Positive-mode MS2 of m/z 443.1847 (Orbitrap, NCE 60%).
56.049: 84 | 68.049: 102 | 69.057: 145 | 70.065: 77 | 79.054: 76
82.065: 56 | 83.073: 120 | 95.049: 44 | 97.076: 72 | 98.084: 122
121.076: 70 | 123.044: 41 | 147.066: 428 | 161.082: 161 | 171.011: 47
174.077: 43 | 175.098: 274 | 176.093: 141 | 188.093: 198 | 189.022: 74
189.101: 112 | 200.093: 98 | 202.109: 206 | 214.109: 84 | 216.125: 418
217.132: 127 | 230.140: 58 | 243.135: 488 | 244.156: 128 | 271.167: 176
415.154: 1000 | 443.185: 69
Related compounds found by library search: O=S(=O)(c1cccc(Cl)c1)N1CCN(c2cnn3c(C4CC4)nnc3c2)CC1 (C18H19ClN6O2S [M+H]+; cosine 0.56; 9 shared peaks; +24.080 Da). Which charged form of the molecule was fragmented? [M+H]+. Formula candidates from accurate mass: C21H26N6O3S (-2.9 ppm), C17H28F6O6 (-3.6 ppm), C21H31O8P (+4.0 ppm), C16H29F2N4O6P (-4.2 ppm); 99 CHNOPSFCl formulas within 5 ppm. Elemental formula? C21H26N6O3S. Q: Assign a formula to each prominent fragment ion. 415.154 C19H23N6O3S+; 271.167 C14H19N6+; 243.135 C12H15N6+; 216.125 C11H14N5+; 202.109 C10H12N5+; 188.093 C9H10N5+; 175.098 C9H11N4+; 147.066 C7H7N4+. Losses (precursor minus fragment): C2H4 (ethylene) to 415.154. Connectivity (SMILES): COc1ccccc1S(=O)(=O)N1CCCN(c2ccc3nnc(C4CCC4)n3n2)CC1.
